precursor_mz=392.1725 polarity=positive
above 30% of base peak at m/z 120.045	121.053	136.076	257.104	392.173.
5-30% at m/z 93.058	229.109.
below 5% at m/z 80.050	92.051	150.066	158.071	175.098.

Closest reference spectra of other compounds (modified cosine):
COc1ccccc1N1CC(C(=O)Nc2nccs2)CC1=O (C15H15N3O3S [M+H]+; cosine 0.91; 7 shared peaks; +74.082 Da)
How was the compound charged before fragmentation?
[M+H]+
Candidate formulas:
C10H26FN7O6S (+0.7 ppm), C13H23ClFN9O2 (+1.3 ppm), C21H21N5O3 (+2.0 ppm), C14H31Cl2N3O5 (+2.9 ppm); 100 CHNOPSFCl formulas within 10 ppm
Based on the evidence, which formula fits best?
C21H21N5O3
Which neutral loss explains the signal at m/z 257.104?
C8H9NO
Identify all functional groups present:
amide; lactam; methoxy; benzene ring; pyridine; pyrazole
Give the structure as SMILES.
COc1ccccc1N1CC(C(=O)Nc2cnn(Cc3ccncc3)c2)CC1=O
What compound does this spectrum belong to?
1-(2-methoxyphenyl)-5-oxo-N-{1-[(pyridin-4-yl)methyl]-1H-pyrazol-4-yl}pyrrolidine-3-carboxamide
MS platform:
Bruker timsTOF Pro 2
Energy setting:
stepped 20/40/60 eV
Collision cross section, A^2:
185.4
